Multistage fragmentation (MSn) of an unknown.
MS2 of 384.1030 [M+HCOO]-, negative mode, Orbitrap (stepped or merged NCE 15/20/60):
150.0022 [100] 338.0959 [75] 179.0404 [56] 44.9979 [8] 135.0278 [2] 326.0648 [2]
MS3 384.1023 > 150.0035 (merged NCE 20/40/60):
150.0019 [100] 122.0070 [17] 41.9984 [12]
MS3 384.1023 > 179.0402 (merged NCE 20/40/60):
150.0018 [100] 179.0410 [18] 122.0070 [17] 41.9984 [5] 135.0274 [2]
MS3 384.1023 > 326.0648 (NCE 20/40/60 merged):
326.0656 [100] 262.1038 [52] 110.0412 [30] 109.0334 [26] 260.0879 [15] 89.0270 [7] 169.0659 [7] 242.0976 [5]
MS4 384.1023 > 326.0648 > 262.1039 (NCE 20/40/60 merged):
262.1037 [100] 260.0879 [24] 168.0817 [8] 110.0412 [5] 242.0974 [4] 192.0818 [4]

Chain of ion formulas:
C19H18N3O4S- -(C10H9N2O3)-> C9H9NOS-
1. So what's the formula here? C18H17N3O2S
2. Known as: N-(4-{[(5-PHENYL-1,3,4-OXADIAZOL-2-YL)METHYL]SULFANYL}PHENYL)PROPANAMIDE
3. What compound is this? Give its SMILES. CCC(=O)Nc1ccc(SCc2nnc(-c3ccccc3)o2)cc1
